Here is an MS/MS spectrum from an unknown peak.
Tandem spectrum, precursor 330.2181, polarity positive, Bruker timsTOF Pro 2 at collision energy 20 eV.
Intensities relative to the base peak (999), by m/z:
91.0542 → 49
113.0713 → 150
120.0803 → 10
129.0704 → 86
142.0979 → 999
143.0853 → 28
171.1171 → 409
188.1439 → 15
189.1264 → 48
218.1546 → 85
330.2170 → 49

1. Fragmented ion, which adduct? [M+H]+
2. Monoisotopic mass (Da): 329.2103
3. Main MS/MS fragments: 218.1546 C14H20NO+; 189.1264 C13H17O+; 171.1171 C13H15+; 142.0979 C6H12N3O+; 129.0704 C10H9+; 113.0713 C5H9N2O+; 91.0542 C7H7+
4. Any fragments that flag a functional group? 91.0542 = benzyl/tropylium
5. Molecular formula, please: C19H27N3O2
6. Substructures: alcohol, secondary amine, benzene ring
7. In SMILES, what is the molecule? CC(C)c1nnc(CNC(c2ccccc2)C2(CO)CCCC2)o1
